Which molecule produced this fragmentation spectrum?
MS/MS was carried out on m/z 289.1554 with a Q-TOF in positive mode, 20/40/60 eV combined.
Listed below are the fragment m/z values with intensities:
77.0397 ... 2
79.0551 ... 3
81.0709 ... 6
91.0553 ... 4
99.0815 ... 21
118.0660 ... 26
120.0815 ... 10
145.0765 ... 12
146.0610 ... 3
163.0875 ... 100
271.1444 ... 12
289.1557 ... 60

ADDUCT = [M+H]+
FORMULA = C16H20N2O3
GROUPS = amide; lactam; benzene ring
SMILES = O=C1NCCN(C(=O)C2CC(C)CCO2)c2ccccc21
